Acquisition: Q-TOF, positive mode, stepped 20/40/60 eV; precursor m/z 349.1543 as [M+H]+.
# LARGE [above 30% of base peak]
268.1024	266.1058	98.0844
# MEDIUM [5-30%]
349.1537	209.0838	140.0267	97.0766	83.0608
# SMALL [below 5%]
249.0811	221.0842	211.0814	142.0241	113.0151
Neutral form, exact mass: 348.1465. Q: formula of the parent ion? C16H22ClN6O+. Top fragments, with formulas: 266.1058 C13H17ClN3O+, 209.0838 C11H14ClN2+, 140.0267 C7H7ClN+, 98.0844 C5H10N2+, 83.0608 C4H7N2+. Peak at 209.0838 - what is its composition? C11H14ClN2+. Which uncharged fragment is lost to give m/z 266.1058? C3H5N3. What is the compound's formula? C16H21ClN6O. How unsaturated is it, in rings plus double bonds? 9. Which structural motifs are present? amide; tertiary amine; benzene ring; piperazine; aryl chloride. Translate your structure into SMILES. Cn1cnnc1CN1CCN(C(C(N)=O)c2ccc(Cl)cc2)CC1.
